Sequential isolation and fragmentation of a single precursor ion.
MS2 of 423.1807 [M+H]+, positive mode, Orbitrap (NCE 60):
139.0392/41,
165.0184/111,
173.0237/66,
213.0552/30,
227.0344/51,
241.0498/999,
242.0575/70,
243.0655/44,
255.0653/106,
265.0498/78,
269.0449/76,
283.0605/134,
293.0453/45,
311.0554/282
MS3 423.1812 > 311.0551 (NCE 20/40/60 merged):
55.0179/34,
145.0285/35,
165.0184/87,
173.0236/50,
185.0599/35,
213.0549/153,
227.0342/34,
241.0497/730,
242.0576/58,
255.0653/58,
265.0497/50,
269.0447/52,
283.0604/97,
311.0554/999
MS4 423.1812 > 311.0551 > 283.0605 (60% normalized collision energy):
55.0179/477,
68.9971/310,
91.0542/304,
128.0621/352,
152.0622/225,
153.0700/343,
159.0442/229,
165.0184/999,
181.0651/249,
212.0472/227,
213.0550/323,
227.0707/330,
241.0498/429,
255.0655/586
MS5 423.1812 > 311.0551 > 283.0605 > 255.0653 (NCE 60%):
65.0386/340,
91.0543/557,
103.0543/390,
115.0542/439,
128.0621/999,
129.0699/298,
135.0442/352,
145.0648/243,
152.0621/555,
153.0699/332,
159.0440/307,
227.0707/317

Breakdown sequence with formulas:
C25H27O6+ -(C8H16)-> C17H11O6+ -(CO)-> C16H11O5+ -(CO)-> C15H11O4+
formula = C25H26O6
smiles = CC(C)=CCc1c(-c2ccc(O)cc2O)oc2c(CC=C(C)C)c(O)cc(O)c2c1=O
name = Mulberrin
